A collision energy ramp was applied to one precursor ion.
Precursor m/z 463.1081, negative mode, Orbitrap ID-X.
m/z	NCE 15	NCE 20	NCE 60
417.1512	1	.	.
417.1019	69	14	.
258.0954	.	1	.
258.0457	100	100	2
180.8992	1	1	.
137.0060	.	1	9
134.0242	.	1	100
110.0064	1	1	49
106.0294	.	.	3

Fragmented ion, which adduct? [M+HCOO]-
Annotate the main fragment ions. 417.1019 C22H17N4O3S-; 134.0242 C7H4NO2-; 110.0064 C5H4NS-
Elemental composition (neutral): C22H18N4O3S
Suggested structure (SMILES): o1c(COc2ccc(NC(=O)CSc3ccncc3)cc2)nnc1-c1ccccc1
Molecule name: N-{4-[(5-PHENYL-1,3,4-OXADIAZOL-2-YL)METHOXY]PHENYL}-2-(PYRIDIN-4-YLSULFANYL)ACETAMIDE
